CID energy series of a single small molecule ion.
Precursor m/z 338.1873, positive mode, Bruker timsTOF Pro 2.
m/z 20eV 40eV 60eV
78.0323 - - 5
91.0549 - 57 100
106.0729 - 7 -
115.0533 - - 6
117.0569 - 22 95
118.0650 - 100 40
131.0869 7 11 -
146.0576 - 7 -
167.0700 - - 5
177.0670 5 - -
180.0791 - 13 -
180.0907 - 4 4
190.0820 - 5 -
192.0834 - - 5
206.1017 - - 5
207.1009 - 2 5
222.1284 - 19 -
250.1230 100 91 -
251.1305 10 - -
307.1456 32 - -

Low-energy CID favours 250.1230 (C17H16NO+), whereas high-energy CID favours 91.0549 (C7H7+).
Adduct: [M+H]+
Fragments: 307.1456 C19H19N2O2+, 250.1230 C17H16NO+, 222.1284 C16H16N+, 131.0869 C10H11+, 118.0650 C8H8N+, 117.0569 C8H7N+, 91.0549 C7H7+
Formula: C20H23N3O2
Smiles: CNC(=O)CNC(=O)c1cccc(NC2CC(c3ccccc3)C2)c1
